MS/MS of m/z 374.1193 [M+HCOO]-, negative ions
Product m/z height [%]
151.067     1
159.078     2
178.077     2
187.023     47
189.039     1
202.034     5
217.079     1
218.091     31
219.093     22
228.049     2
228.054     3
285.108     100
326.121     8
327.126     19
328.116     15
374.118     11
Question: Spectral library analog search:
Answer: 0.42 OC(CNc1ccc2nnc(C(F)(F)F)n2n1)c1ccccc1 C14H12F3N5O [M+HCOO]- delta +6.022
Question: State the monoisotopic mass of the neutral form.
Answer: 329.1212
Question: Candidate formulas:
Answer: C12H14F3N7O (-0.3 ppm), C11H21F2N3O4S (-3.0 ppm), C17H19N3O2S (+3.9 ppm), C13H25ClFNO3S (-5.1 ppm), C14H23ClF3NS (+5.8 ppm); 52 CHNOPSFCl formulas within 10 ppm
Question: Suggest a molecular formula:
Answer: C12H14F3N7O
Question: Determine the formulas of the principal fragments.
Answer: 328.116 C12H13F3N7O-; 285.108 C11H12F3N6-; 202.034 C6H3F3N5-; 187.023 C6H2F3N4-
Question: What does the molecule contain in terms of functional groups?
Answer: urea; trifluoromethyl
Question: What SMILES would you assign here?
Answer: NC(=O)N1CCCN(c2ccc3nnc(C(F)(F)F)n3n2)CC1
Question: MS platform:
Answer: Bruker timsTOF Pro 2
Question: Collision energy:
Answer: 20/40/60 eV combined
Question: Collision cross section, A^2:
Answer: 176.6
